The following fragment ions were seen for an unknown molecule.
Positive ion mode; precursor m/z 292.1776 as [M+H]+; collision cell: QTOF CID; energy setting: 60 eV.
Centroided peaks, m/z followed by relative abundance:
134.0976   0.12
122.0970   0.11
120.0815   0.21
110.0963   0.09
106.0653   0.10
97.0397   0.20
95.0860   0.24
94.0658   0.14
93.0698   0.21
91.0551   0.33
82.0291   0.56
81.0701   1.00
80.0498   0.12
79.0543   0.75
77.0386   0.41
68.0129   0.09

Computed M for [M+H]+: 292.1776 - 1.0073 = 291.1703
10 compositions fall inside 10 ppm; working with C14H21N5O2 (+2.7 ppm; RDBE 7).
Explained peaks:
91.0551 C7H7+, loss of C7H15N5O2
82.0291 C4H4NO+, loss of C10H18N4O
81.0701 C6H9+, loss of C8H13N5O2
79.0543 C6H7+, loss of C8H15N5O2
77.0386 C6H5+, loss of C8H17N5O2
So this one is 2-[4-(2-cyclopentylpyrrolidine-1-carbonyl)-1H-1,2,3-triazol-1-yl]acetamide, C14H21N5O2, with SMILES NC(=O)Cn1cc(C(=O)N2CCCC2C2CCCC2)nn1.
